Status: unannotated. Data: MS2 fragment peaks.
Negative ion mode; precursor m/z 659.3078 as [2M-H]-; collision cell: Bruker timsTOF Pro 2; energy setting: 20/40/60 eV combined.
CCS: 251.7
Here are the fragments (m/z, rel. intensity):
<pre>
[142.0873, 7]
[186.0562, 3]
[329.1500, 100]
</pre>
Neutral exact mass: 330.1580. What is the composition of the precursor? C36H43N4O8-. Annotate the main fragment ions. 329.1500 C18H21N2O4-; 142.0873 C7H12NO2-. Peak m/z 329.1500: C18H21N2O4-. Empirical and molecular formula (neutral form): C18H22N2O4. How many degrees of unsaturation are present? 9. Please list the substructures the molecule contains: carboxylic acid, amide, lactam, benzene ring. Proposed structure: O=C(CN1C(=O)CCc2ccccc21)NC1CCC(C(=O)O)CC1. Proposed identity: 4-[2-(2-oxo-1,2,3,4-tetrahydroquinolin-1-yl)acetamido]cyclohexane-1-carboxylic acid.
